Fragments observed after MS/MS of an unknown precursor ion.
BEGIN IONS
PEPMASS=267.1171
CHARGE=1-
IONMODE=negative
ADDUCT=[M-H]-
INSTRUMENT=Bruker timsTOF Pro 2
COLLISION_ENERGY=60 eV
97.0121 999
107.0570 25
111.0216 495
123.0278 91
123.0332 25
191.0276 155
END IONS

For [M-H]- the neutral molecule weighs 267.1171 + 1.0073 = 268.1244.
The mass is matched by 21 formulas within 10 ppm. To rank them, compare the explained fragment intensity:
C13H20N2O2S -0.6 ppm, 99%
C10H18F2N2O4 +3.4 ppm, 91%
C10H21FN2O3S -4.9 ppm, 86%
C11H25O3PS -6.8 ppm, 83%
C13H20N2O2S accounts for the largest share of fragment intensity and is selected (-0.6 ppm, RDBE 5).
Which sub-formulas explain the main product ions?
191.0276 C9H7N2OS-, loss of C4H12O
97.0121 C5H5S-, loss of C8H14N2O2
Candidate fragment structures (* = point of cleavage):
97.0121 *c1cscc1C
On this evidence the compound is 2-ethyl-3-methyl-2-[(4-methylthiophen-3-yl)formamido]butanamide (C13H20N2O2S), SMILES CCC(NC(=O)c1cscc1C)(C(N)=O)C(C)C.
